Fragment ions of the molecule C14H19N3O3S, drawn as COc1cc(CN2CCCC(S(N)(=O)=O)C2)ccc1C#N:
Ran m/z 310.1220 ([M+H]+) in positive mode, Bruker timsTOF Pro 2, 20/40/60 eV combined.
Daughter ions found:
146.061 999 C9H8NO+
310.123 519 C14H20N3O3S+
89.039 161 C7H5+
116.050 134 C8H6N+
229.134 121 C14H17N2O+
77.039 102 C6H5+
91.055 100 C7H7+
84.081 63 C5H10N+
103.042 63 C7H5N+
118.065 56 C8H8N+
163.054 44 C5H11N2O2S+
105.034 42 C7H5O+
131.037 26 C8H5NO+
119.049 23 C8H7O+
Collision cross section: 178.1
